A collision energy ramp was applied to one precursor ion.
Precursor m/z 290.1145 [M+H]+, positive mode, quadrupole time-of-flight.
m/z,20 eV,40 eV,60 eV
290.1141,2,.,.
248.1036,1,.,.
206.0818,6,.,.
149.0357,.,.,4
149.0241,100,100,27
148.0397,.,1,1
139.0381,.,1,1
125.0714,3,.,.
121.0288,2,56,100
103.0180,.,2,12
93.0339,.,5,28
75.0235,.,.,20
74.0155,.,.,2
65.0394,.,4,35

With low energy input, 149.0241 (C8H5O3+) is the prominent product ion; with high energy input, 121.0288 (C7H5O2+) is.
fragments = 149.0241 C8H5O3+, 121.0288 C7H5O2+, 103.0180 C7H3O+, 93.0339 C6H5O+, 75.0235 C6H3+
formula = C14H15N3O4
smiles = CCC(NC(=O)c1cccc(C(=O)O)c1)c1noc(C)n1
